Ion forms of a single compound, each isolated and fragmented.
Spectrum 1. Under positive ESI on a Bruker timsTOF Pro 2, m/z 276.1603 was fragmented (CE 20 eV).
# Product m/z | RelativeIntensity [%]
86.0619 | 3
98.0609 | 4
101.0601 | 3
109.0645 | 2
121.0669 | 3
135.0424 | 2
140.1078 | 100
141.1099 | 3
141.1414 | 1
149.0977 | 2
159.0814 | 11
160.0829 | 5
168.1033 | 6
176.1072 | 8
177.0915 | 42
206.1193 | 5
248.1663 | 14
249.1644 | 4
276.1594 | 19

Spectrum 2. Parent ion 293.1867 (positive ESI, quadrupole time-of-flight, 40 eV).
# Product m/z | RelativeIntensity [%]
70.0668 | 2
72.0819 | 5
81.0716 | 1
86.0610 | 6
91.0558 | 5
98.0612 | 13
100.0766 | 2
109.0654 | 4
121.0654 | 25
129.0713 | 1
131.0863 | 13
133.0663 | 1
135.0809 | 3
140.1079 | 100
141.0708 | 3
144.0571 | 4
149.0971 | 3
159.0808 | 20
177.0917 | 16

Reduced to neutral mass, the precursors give 292.1796 from 276.1603 as [M+H-NH3]+; 292.1794 from 293.1867 as [M+H]+.
MolecularFormula:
C16H24N2O3
Which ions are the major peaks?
from the [M+H]+ precursor, 177.0917 C11H13O2+; 159.0808 C11H11O+; 140.1079 C8H14NO+; 131.0863 C10H11+; 121.0654 C8H9O+
Resolved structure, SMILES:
Cc1ccccc1OCCCC(=O)NCC(C)(C)C(N)=O
